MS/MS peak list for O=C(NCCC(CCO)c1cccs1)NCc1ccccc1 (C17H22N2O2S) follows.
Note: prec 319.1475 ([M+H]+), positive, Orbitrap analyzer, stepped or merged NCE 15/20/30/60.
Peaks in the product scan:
91.0540  64 <C7H7+>; 97.0103  31 <C5H5S+>; 108.0806  87 <C7H10N+>; 151.0574  17 <C9H11S+>; 169.0681  18 <C9H13OS+>; 186.0946  100 <C9H16NOS+>; 319.1467  40 <C17H23N2O2S+>.
